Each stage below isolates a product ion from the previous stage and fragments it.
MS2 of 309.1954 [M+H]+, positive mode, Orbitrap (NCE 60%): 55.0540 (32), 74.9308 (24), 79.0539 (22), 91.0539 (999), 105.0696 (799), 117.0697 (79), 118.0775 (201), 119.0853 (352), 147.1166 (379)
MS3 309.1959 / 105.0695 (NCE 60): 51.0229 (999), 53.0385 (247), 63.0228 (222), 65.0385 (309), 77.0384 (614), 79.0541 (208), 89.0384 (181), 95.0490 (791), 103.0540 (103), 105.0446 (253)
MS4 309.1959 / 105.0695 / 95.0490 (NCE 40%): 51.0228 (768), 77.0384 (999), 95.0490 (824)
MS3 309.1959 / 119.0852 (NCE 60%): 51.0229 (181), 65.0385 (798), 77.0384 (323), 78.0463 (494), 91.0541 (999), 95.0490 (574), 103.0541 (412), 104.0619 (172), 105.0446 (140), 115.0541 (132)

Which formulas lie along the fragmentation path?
C20H25N2O+, minus C12H16N2O gives C8H9+
C20H25N2O+, minus C11H14N2O gives C9H11+
Formula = C20H24N2O
Smiles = CCC(C)c1ccc(Cn2c(C(C)O)nc3ccccc32)cc1
